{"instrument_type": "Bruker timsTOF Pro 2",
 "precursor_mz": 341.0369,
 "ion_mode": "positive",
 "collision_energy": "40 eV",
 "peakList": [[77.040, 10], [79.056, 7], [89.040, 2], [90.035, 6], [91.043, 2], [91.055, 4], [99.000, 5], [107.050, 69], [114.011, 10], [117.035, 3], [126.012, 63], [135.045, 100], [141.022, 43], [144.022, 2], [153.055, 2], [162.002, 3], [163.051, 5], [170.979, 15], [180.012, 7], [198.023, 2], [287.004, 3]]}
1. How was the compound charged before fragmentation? [M+H]+
2. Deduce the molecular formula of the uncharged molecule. C14H13ClN2O4S
3. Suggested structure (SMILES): Cc1cc(C(=O)O)ccc1S(=O)(=O)NCc1cc(Cl)ccn1
